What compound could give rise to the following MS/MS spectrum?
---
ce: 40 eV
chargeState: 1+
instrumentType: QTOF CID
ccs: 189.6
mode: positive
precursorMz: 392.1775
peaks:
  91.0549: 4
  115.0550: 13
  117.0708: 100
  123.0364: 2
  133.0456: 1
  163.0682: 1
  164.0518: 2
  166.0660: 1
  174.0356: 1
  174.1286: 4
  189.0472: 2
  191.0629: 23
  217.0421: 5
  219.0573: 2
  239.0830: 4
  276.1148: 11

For [M+H]+ the neutral molecule weighs 392.1775 - 1.0073 = 391.1702.
Accurate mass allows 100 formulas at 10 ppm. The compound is C23H22FN3O2 (+1.6 ppm, 14 rings plus double bonds).
Formulas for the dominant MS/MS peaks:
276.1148 C14H15FN3O2+, loss of C9H8
239.0830 C14H11N2O2+, loss of C9H12FN
217.0421 C11H6FN2O2+, loss of C12H17N
191.0629 C10H8FN2O+, loss of C13H15NO
All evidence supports C23H22FN3O2 with the connectivity CCCN(C(=O)c1ccc(=O)n(-c2ccc(F)cc2)n1)C1CCc2ccccc21.
